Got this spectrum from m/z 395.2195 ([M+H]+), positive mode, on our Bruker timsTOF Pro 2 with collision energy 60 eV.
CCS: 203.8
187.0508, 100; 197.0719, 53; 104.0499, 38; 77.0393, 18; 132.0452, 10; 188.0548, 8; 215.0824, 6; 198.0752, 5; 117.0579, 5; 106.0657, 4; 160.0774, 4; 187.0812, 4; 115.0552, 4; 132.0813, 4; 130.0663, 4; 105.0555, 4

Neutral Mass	394.2117
Candidate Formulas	C21H26N6O2 (+1.3 ppm), C19H39O2PS2 (-1.7 ppm), C18H30ClF3N4 (+2.8 ppm), C20H31ClN4O2 (-3.4 ppm), C19H36FO3PS (+3.9 ppm); 65 CHNOPSFCl formulas within 10 ppm
Formula	C21H26N6O2
Fragments	197.0719 C12H9N2O+, 187.0508 C10H7N2O2+, 77.0393 C6H5+
Smiles	CCOc1cn(-c2ccccc2)nc1C(=O)N1CCC(c2n[nH]c(CC)n2)CC1
